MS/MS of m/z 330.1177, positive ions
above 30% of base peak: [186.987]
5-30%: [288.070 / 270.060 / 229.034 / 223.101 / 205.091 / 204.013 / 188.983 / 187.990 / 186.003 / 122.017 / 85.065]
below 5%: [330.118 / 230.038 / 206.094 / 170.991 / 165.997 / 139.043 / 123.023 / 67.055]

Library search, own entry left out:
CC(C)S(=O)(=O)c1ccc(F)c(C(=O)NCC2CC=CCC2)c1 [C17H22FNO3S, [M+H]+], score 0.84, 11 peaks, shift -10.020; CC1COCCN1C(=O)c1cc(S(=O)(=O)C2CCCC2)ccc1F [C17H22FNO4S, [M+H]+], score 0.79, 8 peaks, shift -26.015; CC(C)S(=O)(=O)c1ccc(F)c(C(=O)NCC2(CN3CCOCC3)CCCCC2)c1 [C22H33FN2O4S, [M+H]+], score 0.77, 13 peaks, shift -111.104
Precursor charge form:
[M+H]+
Which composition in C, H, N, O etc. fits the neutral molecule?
C15H20FNO4S
Neutral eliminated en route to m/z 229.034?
C5H11NO
Structure, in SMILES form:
CC(C)S(=O)(=O)c1ccc(F)c(C(=O)NC2CCCOC2)c1
MS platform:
Bruker timsTOF Pro 2
Energy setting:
40 eV
Collision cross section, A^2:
178.4
